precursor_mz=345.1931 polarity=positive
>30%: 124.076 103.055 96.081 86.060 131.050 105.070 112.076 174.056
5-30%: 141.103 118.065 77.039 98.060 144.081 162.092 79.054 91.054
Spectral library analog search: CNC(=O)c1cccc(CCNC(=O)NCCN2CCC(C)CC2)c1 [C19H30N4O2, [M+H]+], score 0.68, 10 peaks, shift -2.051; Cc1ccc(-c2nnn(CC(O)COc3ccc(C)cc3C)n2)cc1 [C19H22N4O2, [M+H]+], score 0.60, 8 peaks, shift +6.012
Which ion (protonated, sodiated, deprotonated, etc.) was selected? [M+H]+
Exact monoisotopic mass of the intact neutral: 344.1848
Which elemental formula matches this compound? C18H24N4O3
Diagnostic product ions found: 77.039 = phenyl
What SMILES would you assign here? CNC(=O)c1cccc(CCNC(=O)N2CC(N3CCCC3=O)C2)c1
Proposed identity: N-{2-[3-(methylcarbamoyl)phenyl]ethyl}-3-(2-oxopyrrolidin-1-yl)azetidine-1-carboxamide
Instrument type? Bruker timsTOF Pro 2
Which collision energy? 60 eV
Collision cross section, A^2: 178.5
